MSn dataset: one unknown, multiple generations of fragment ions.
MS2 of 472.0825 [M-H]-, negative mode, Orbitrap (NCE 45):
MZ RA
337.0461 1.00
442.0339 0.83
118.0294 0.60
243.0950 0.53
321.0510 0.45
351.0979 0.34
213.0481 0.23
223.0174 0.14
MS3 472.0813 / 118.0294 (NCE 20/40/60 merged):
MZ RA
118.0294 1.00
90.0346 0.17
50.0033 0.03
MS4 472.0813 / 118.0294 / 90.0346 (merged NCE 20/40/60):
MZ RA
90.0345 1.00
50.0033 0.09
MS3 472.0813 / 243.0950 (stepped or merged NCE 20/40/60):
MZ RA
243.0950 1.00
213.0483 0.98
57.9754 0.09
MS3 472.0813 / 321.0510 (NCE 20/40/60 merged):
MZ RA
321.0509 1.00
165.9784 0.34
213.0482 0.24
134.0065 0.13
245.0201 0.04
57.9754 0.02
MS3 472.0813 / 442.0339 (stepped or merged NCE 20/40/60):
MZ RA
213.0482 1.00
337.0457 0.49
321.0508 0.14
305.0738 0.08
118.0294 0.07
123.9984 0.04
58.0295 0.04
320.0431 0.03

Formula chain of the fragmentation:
C22H22N3O3S3-, minus C2H6 gives C20H16N3O3S3-
FORMULA: C22H23N3O3S3
SMILES: CC(=O)NS(=O)(=O)c1ccc(N=c2ssc3c2-c2cc(C)ccc2N(C)C3(C)C)cc1
